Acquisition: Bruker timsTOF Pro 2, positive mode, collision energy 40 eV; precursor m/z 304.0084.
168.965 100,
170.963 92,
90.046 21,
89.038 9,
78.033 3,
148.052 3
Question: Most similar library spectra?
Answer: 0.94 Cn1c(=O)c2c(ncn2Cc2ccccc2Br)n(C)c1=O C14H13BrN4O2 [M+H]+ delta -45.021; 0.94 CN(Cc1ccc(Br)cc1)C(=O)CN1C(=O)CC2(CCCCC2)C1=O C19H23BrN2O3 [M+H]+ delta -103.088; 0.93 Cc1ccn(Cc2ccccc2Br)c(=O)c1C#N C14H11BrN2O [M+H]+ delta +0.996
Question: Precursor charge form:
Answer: [M+H]+
Question: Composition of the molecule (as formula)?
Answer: C13H10BrN3O
Question: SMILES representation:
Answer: Brc1cccc(COc2nnc3ccccn23)c1
